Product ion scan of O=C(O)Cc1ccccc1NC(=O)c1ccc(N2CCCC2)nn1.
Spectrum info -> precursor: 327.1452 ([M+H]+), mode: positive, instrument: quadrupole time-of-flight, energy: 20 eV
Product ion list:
30-100%: [176.0825	327.1460]
5-30%: [194.0931	309.1351]
0-5%: [148.0757]
CCS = 178.9
